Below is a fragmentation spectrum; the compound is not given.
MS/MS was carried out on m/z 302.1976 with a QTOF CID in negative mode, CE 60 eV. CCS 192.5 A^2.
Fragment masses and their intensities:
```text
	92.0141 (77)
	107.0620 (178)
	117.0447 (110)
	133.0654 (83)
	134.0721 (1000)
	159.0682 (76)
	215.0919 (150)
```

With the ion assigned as [M-H]-, the free molecule has mass 302.1976 + 1.0073 = 303.2049.
Formula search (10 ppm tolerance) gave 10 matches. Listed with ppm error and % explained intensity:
C16H25N5O -3.4 ppm, 100%
C13H26FN5O2 -7.2 ppm, 84%
C14H30N3O2P -8.9 ppm, 84%
The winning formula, C16H25N5O, shows a -3.4 ppm deviation and RDBE 7.
Top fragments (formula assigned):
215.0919 C11H11N4O-, loss of C5H13N
159.0682 C8H7N4-, loss of C8H17NO
134.0721 C7H8N3-, loss of C9H16N2O
117.0447 C7H5N2-, loss of C9H19N3O
107.0620 C6H7N2-, loss of C10H17N3O
Substructures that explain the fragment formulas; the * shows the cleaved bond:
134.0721 *Nc1cnc(C2CC2)nc1
117.0447 *c1cnc(C2CC2)nc1
The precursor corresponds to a C16H25N5O species with structure CC(C)C1CN(C)CCN1C(=O)Nc1cnc(C2CC2)nc1.
